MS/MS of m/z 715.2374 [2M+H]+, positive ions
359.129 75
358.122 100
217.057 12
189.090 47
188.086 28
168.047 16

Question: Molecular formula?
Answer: C18H19N3O3S
Question: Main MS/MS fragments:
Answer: 358.122 C18H20N3O3S+, 168.047 C8H10NOS+
Question: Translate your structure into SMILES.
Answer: COc1ccccc1-c1cc(NS(=O)(=O)c2ccc(C)cc2C)[nH]n1
Question: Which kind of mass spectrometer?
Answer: Bruker timsTOF Pro 2
Question: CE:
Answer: 60 eV
Question: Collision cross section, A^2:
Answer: 256.6
